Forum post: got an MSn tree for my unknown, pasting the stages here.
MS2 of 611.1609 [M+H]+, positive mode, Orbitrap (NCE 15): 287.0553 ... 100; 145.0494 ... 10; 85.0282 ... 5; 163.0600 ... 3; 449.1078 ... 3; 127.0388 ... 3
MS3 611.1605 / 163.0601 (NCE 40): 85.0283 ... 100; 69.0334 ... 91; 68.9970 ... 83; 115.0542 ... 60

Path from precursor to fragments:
C27H31O16+, minus C21H20O11 gives C6H11O5+
Formula	C27H30O16
Np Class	Shikimates and Phenylpropanoids > Flavonoids > Flavonols
Name	Kaempferol 3-O-gentiobioside
Smiles	O=c1c(OC2OC(COC3OC(CO)C(O)C(O)C3O)C(O)C(O)C2O)c(-c2ccc(O)cc2)oc2cc(O)cc(O)c12
